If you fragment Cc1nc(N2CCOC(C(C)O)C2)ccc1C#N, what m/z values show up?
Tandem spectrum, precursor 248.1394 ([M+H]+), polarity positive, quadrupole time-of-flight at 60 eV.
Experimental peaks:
large: 90.0346 [C6H4N+], 117.0455 [C7H5N2+]. medium: 63.0236 [C5H3+], 116.0498 [C8H6N+], 119.0605 [C7H7N2+], 131.0610 [C8H7N2+], 132.0683 [C8H8N2+], 133.0765 [C8H9N2+], 134.0727 [C7H8N3+], 142.0526 [C9H6N2+], 146.0720 [C8H8N3+], 157.0642, 158.0716 [C9H8N3+], 160.0870 [C9H10N3+], 170.0719 [C10H8N3+], 172.0868 [C10H10N3+]. small: 77.0400 [C6H5+], 105.0455 [C6H5N2+], 143.0606 [C9H7N2+], 156.0570 [C9H6N3+].
